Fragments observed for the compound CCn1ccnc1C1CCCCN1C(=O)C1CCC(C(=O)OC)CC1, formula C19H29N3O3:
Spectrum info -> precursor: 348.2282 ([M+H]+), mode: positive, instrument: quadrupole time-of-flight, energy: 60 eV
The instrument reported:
m/z (Th), RelativeIntensity, Ion
69.045, 223, C3H5N2+
77.039, 60, C6H5+
79.055, 271, C6H7+
81.071, 999, C6H9+
84.081, 452, C5H10N+
97.076, 920, C5H9N2+
107.061, 107, C6H7N2+
109.077, 58, C6H9N2+
119.061, 63, C7H7N2+
121.076, 71, C7H9N2+
135.092, 254, C8H11N2+
163.123, 286, C10H15N2+
CCS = 189.8
